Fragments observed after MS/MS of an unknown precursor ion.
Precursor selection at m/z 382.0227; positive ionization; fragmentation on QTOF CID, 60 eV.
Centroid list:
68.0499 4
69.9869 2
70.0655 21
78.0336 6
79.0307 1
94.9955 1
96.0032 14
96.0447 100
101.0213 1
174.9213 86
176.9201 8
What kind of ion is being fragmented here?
[M+H]+
Which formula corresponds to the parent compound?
C15H16BrN3O2S
Identify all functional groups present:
urea; pyridine; pyrrolidine; thiophene; aryl bromide
Annotated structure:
O=C(NCc1cc(Br)cs1)N1CCC(Oc2ccncc2)C1
